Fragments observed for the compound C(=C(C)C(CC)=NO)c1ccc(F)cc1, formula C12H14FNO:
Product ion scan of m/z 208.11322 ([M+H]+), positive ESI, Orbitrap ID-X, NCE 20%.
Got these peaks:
**dominant** 208.11304	123.02379	190.10248	191.11028
**intermediate** 162.07112	56.04934	176.08684	135.06018	147.06019	175.07873	109.04456	163.09156	136.06801	84.08051
**minor** 140.05033	123.06014
